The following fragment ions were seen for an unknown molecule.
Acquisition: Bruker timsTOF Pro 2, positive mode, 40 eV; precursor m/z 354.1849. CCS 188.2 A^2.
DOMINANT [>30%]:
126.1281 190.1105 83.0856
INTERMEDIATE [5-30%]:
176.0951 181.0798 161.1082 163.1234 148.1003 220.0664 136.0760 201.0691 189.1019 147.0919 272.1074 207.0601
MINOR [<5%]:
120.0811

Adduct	[M+H]+
Formula	C17H27N3O3S
Smiles	C1(N(C)CC(=O)Nc2cc(S(N)(=O)=O)cc(C)c2C)CCCCC1
Name	2-[cyclohexyl(methyl)amino]-N-(2,3-dimethyl-5-sulfamoylphenyl)acetamide
